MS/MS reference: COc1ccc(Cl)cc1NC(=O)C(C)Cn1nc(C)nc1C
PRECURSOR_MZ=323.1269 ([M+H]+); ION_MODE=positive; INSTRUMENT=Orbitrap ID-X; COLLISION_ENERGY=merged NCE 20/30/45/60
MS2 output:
strong (>30%): 323.1267 98.0711 226.0629 168.9925
medium (5-30%): 184.0159 166.0974 69.0333 156.0209 168.0211 141.0101 93.0572 196.0523
